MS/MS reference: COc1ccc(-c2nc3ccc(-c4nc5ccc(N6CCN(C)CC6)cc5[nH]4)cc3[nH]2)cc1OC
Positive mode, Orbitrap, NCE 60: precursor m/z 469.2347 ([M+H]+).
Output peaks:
MAJOR (30-100%)	177.0513, 197.0572, 224.0683, 453.2041
MODERATE (5-30%)	425.2102
